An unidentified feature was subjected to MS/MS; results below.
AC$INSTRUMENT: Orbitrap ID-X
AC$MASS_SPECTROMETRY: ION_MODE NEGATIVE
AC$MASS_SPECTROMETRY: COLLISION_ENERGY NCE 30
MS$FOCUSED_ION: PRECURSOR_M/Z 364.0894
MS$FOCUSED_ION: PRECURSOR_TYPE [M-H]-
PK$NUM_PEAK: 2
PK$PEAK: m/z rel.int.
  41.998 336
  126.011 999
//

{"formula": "C17H20ClN3O2S", "smiles": "c1ccsc1C(CNC(=O)Nc1cccc(Cl)c1)N1CCOCC1"}
